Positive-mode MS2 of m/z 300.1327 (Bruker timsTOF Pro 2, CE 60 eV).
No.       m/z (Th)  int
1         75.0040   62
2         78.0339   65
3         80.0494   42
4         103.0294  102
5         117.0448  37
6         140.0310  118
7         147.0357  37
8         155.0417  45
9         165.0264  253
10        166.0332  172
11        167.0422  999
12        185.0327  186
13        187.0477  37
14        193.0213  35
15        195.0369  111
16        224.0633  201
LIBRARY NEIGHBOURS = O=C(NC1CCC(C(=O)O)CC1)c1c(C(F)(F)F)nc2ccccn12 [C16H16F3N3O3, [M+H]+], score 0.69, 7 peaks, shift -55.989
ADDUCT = [M+H]+
NEUTRAL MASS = 299.1245
FORMULA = C14H16F3N3O
GROUPS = amide, pyridine, imidazole, trifluoromethyl
SMILES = CN(C(=O)c1ccc2nc(C(F)(F)F)cn2c1)C(C)(C)C
